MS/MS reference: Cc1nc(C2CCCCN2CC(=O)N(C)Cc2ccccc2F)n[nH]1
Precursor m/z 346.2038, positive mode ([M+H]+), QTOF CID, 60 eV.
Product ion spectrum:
peak_mz: 78.0345 80.0497 82.0652 84.0561 92.0497 94.0657 95.0604 96.0814 98.0714 109.0455 109.0764 110.0724 122.0718 134.0717 135.0795 136.0876 148.0875 150.1032 162.1033 179.1298
abundance: 6 5 11 9 8 5 7 100 8 29 6 10 18 13 7 77 17 94 9 31
